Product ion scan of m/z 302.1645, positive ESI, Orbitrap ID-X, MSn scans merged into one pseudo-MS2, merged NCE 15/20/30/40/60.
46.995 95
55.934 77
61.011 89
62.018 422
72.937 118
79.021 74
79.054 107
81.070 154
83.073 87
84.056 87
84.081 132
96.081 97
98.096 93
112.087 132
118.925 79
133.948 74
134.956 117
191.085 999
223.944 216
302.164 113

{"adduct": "[M+H]+", "neutral_mass": "301.1572", "formula": "C12H23N5O2S", "diagnostic_ions": "84.081 = tetrahydropyridinium (piperidine type)", "smiles": "C1CCC(CS(N)(=O)=O)N(Cc2nnc(C)n2CC)C1"}
